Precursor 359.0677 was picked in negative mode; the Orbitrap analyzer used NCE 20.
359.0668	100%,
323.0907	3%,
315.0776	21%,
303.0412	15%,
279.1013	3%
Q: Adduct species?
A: [M-H]-
Q: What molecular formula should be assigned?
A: C19H17ClO5
Q: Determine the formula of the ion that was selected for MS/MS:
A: C19H16ClO5-
Q: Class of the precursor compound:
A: Phenylpropanoids and polyketides > Depsides and depsidones
Q: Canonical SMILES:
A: CC=C(C)c1cc(O)c(C)c2c1Oc1cc(O)c(Cl)c(C)c1C(=O)O2
Q: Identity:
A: 2-Chlorounguinol
